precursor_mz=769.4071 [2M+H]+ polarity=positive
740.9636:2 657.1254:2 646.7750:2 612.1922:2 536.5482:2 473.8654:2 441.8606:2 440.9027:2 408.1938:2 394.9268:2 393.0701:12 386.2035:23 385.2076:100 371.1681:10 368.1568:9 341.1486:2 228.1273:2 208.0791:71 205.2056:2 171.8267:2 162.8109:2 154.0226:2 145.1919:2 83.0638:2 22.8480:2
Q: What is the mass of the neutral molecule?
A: 384.1984
Q: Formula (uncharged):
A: C21H28N4OS
Q: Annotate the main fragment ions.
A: 208.0791 C11H14NOS+
Q: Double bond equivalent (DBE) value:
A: 10
Q: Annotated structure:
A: Cc1nc(C2CCCCC2)sc1C(=O)N1CCC(Nc2ccccn2)CC1
Q: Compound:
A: N-[1-(2-cyclohexyl-4-methyl-1,3-thiazole-5-carbonyl)piperidin-4-yl]pyridin-2-amine
Q: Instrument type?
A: Bruker timsTOF Pro 2
Q: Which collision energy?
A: 20/40/60 eV combined
Q: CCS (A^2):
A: 278.1
